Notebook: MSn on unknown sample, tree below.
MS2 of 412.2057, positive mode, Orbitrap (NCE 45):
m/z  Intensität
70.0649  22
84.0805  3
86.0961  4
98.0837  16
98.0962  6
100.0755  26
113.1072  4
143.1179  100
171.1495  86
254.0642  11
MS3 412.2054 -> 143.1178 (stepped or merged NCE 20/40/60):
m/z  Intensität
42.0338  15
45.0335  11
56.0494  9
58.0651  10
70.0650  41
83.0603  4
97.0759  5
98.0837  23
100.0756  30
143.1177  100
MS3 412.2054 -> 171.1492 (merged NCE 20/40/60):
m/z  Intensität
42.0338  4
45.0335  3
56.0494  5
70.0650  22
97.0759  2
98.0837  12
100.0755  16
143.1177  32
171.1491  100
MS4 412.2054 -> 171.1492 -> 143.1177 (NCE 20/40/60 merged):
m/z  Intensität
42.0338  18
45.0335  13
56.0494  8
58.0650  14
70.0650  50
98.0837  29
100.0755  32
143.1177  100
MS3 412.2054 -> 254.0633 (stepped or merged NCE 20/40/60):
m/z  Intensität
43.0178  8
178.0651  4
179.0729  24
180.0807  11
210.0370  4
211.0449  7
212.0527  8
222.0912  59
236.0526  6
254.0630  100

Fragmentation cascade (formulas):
C23H30N3O2S+ -(C16H15NOS)-> C7H15N2O+
C23H30N3O2S+ -(C14H11NOS)-> C9H19N2O+ -(C2H4)-> C7H15N2O+
C23H30N3O2S+ -(C8H18N2O)-> C15H12NOS+
ADDUCT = [M+H]+
FORMULA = C23H29N3O2S
SMILES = CC(=O)c1ccc2c(c1)N(CCCN1CCN(CCO)CC1)c1ccccc1S2
NAME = Acetophenazine
